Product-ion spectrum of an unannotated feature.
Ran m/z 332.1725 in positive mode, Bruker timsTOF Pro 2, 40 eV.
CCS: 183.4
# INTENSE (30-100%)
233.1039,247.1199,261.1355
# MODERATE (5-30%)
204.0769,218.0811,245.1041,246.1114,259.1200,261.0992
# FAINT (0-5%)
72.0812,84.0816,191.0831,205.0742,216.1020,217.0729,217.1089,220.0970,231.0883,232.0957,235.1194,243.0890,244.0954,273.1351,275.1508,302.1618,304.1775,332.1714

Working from [M+H]+: M = 332.1725 - 1.0073 = 331.1652 Da.
Neutral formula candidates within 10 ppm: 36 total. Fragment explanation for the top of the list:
C16H21N5O3 +2.4 ppm, 99%
C14H23F2N5S +3.0 ppm, 96%
C16H29NO2S2 +3.8 ppm, 96%
C11H22ClN9O +5.0 ppm, 99%
C10H22N9O2P +5.5 ppm, 96%
Tied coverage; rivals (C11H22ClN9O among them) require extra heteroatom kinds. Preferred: C16H21N5O3, +2.4 ppm, RDBE 9.
Explaining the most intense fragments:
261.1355 C13H17N4O2+, loss of C3H5NO
261.0992 C12H13N4O3+, loss of C4H9N
247.1199 C12H15N4O2+, loss of C4H7NO
245.1041 C12H13N4O2+, loss of C4H9NO
233.1039 C11H13N4O2+, loss of C5H9NO
This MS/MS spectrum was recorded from COc1cc2nc(N3CC(=O)N(C)CC3C)nc(N)c2cc1OC, which has the formula C16H21N5O3.
